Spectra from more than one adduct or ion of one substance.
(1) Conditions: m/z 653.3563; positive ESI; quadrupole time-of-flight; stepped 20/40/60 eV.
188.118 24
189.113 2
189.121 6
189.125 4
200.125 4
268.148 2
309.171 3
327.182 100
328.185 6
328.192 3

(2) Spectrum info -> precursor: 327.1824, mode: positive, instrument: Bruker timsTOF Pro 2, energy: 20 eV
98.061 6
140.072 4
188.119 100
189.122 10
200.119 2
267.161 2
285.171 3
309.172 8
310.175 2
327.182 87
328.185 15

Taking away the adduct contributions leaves 326.1745 from 653.3563 as [2M+H]+; 326.1751 from 327.1824 as [M+H]+.
Formula: C18H22N4O2
Fragments: from the [2M+H]+ precursor, 327.182 C18H23N4O2+; 309.171 C18H21N4O+; 188.118 C11H14N3+
Smiles: CC(=O)N1CCC(C(=O)Nc2cc(-c3cc(C)cc(C)c3)n[nH]2)C1
